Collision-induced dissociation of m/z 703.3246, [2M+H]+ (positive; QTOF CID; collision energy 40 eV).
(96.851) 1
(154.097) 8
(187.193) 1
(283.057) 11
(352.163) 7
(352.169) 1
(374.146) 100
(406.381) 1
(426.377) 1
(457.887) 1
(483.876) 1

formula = C20H21N3O3
fragments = 154.097 C7H12N3O+
smiles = COc1ccc2cccc(CC(=O)N3CCCCC3c3ncon3)c2c1
